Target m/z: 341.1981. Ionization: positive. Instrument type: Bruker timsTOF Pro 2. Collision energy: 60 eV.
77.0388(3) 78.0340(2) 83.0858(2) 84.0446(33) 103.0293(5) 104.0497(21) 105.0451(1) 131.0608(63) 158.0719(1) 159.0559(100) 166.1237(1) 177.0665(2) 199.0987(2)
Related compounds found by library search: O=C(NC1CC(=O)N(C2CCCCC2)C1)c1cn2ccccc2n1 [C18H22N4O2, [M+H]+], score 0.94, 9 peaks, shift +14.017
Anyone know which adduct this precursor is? [M+H]+
Neutral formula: C19H24N4O2
Main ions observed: 159.0559 C9H7N2O+; 131.0608 C8H7N2+; 104.0497 C7H6N+; 84.0446 C4H6NO+; 77.0388 C6H5+
Best-matching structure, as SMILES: Cc1cccc2nc(C(=O)NC3CC(=O)N(C4CCCCC4)C3)cn12
